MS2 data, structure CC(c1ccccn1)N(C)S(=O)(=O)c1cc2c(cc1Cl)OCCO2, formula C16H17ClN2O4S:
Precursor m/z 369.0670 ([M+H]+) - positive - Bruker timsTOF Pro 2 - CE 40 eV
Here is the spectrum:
intense, >30%: [106.065]
moderate, 5-30%: [169.006, 78.034]
faint, <5%: [232.967, 185.000]
CCS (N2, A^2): 178.6
